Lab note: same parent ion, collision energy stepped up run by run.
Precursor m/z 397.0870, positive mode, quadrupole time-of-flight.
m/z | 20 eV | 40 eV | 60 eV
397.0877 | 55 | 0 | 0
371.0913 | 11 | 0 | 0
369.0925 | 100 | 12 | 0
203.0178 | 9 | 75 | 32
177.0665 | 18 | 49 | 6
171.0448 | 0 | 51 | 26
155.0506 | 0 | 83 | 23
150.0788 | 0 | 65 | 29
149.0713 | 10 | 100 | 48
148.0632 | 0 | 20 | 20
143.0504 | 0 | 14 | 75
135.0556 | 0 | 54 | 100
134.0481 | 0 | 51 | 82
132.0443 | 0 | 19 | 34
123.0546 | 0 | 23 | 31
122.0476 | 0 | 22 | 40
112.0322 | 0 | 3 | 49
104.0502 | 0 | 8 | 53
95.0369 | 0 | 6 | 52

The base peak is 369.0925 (C16H18FN2O5S+) when the collision energy is low and 135.0556 (C7H7N2O+) when it is high.
{"adduct": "[M+H]+", "fragments": "369.0925 C16H18FN2O5S+, 203.0178 C8H8FO3S+, 155.0506 C8H8FO2+, 150.0788 C8H10N2O+, 149.0713 C8H9N2O+, 148.0632 C8H8N2O+, 143.0504 C7H8FO2+, 135.0556 C7H7N2O+", "formula": "C17H17FN2O6S", "smiles": "COc1cc(F)c(S(=O)(=O)Nc2ccc3c(c2)NC(=O)C(C)O3)cc1OC"}
